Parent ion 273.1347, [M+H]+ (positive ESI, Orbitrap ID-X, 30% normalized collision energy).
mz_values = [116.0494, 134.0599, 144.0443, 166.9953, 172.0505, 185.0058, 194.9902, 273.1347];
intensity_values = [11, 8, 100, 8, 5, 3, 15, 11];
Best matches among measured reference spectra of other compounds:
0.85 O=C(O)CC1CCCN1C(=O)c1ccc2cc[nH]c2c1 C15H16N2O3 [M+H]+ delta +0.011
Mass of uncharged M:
272.1273
Which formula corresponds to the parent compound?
C14H16N4O2
Deduced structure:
COC1CCN(C(=O)c2cccc(-n3ccnn3)c2)C1
